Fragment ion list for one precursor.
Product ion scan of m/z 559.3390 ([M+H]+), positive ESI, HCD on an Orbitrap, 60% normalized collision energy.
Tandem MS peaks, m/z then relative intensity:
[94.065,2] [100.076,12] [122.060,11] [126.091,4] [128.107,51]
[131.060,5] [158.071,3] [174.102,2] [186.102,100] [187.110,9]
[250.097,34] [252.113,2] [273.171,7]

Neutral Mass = 558.3318
Precursor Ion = C32H43N6O3+
Fragments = 273.171 C15H21N4O+; 250.097 C15H12N3O+; 128.107 C7H14NO+; 126.091 C7H12NO+; 122.060 C7H8NO+; 100.076 C5H10NO+
Diagnostic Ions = 100.076 = methylene-morpholinium
Formula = C32H42N6O3
Groups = phenol; alcohol; tertiary amine; aniline nitrogen; benzene ring; pyridine; morpholine
Smiles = Cc1ccc(CCCO)c(NCc2ccc3nc(NCCCN4CCOCC4)n(Cc4nc(C)ccc4O)c3c2)c1
